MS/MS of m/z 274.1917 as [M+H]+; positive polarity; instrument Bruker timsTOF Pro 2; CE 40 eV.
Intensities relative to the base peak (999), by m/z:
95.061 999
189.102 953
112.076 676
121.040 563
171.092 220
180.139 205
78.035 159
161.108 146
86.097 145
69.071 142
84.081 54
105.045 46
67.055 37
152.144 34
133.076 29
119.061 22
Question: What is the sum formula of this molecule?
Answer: C16H23N3O
Question: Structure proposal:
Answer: C1CCCN(C(=O)C2CCC(Nc3ccccn3)C2)C1
